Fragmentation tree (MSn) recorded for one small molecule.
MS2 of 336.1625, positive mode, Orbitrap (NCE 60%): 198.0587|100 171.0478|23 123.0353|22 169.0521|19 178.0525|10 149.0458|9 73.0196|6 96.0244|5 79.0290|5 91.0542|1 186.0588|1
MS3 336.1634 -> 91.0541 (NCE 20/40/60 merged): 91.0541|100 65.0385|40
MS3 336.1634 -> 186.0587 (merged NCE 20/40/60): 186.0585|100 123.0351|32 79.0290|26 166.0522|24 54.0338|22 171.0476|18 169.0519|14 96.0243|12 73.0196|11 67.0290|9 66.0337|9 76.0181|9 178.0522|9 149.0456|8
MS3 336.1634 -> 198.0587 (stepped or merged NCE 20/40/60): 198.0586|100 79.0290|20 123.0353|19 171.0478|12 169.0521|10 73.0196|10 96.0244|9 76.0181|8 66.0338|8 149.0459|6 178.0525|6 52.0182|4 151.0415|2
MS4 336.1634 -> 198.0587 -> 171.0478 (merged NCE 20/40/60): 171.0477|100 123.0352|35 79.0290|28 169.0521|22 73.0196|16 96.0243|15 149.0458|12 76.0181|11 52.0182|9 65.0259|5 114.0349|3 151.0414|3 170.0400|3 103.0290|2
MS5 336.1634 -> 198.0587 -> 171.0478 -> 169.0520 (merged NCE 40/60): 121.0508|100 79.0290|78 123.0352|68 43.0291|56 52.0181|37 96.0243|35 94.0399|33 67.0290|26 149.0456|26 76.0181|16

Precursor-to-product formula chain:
C16H20F2N5O+ -(C9H13F2N5O)-> C7H7+
C16H20F2N5O+ -(C10H14O)-> C6H6F2N5+
C16H20F2N5O+ -(C9H14O)-> C7H6F2N5+ -(CHN)-> C6H5F2N4+
Which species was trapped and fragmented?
[M+H]+
What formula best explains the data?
C16H19F2N5O
Assigned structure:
FC(F)c1nnc2ccc(N3CC4(CCOCC4)C3C3CC3)nn12
